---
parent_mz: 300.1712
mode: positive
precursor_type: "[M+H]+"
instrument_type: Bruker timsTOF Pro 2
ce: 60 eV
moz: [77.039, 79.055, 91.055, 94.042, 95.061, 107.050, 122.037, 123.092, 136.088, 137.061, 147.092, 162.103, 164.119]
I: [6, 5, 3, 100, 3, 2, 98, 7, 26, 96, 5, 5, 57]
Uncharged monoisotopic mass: 299.1634
Peak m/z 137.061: C8H9O2+
Proposed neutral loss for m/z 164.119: C8H8O2
Which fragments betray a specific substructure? 107.050 = hydroxybenzyl; 91.055 = benzyl/tropylium; 77.039 = phenyl
Candidate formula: C17H21N3O2
What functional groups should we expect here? phenol; methoxy; aniline nitrogen; benzene ring; pyrimidine
Translate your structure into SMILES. COc1ccc(CNc2nc(C)nc3c2CCCC3)cc1O
Identity: 2-methoxy-5-{[(2-methyl-5,6,7,8-tetrahydroquinazolin-4-yl)amino]methyl}phenol
